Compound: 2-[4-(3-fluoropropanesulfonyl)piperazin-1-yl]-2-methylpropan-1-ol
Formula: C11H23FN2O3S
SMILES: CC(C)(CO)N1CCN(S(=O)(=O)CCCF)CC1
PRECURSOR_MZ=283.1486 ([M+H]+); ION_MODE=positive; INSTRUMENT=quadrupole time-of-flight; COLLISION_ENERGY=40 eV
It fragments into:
85.076 100 C4H9N2+
86.084 46 C4H10N2+
87.092 30 C4H11N2+
211.092 19 C7H16FN2O2S+
104.087 8
147.130 5
73.065 5 C4H9O+
127.124 3 C7H15N2+
